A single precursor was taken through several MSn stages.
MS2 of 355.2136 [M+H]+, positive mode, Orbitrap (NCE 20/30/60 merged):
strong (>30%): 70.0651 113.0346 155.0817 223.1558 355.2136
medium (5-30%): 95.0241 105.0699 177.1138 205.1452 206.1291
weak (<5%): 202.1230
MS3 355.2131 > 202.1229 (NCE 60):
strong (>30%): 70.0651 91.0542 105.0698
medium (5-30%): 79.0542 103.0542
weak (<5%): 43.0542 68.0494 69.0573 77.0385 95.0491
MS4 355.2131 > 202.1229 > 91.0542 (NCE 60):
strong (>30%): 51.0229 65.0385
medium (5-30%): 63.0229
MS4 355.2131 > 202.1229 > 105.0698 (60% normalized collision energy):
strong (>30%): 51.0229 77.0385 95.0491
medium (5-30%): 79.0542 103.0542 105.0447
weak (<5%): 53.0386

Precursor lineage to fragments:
C20H27N4O2+ -(C7H11N3O)-> C13H16NO+ -(C6H9NO)-> C7H7+
C20H27N4O2+ -(C7H11N3O)-> C13H16NO+ -(C5H7NO)-> C8H9+
{"formula": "C20H26N4O2", "smiles": "c1ccccc1CCC(=O)N1CCC(NC(=O)c2cn(C(C)C)cn2)C1"}
